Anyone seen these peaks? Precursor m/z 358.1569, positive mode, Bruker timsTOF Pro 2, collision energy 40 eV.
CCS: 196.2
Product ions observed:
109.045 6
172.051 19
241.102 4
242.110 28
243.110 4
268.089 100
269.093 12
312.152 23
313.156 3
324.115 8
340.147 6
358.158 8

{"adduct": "[M+H]+", "candidate_formulas": "C19H20FN3O3 (+2.1 ppm), C16H24ClF4NO (+3.8 ppm), C12H25F2N5OS2 (+7.7 ppm); 68 CHNOPSFCl formulas within 10 ppm", "formula": "C19H20FN3O3", "rdbe": "11", "smiles": "COCC(C)(O)C(=O)Nc1ccc2[nH]c(Cc3ccc(F)cc3)nc2c1", "name": "N-{2-[(4-fluorophenyl)methyl]-1H-1,3-benzodiazol-5-yl}-2-hydroxy-3-methoxy-2-methylpropanamide"}
